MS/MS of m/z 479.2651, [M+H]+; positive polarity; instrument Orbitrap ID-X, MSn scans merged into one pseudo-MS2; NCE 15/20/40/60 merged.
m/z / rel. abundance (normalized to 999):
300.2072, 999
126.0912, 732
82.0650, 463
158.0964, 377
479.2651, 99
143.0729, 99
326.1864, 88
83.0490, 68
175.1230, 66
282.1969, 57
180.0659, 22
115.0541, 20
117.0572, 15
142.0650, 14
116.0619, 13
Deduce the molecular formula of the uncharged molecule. C27H34N4O4. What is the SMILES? COC(=O)c1c(C)[nH]c(C(=O)N2CCC(CC(=O)NCCc3c[nH]c4ccc(C)cc34)CC2)c1C.
